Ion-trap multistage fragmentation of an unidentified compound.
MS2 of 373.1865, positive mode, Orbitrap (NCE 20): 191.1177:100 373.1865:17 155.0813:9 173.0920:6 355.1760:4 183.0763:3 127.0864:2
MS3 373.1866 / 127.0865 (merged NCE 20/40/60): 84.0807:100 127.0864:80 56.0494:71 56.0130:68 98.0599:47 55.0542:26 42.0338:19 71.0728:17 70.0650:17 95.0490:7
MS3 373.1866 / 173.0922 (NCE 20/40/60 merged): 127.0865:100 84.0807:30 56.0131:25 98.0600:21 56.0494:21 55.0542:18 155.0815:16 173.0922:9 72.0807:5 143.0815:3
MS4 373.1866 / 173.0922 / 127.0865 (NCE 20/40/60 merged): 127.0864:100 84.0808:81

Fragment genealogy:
C19H25N4O4+, minus C13H14N2O3 gives C6H11N2O+
1. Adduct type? [M+H]+
2. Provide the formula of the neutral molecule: C19H24N4O4
3. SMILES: CCC1(C)NC(=O)N(CC(=O)Nc2ccc3c(c2)CCCN3C(C)=O)C1=O
